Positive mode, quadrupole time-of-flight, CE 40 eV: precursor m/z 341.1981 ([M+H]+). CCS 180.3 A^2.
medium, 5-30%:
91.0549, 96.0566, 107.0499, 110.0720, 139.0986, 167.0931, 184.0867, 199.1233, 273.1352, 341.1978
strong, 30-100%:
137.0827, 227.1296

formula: C19H24N4O2
smiles: Cc1nnc2n1CCN(C(=O)C(OC1CCCC1)c1ccccc1)C2
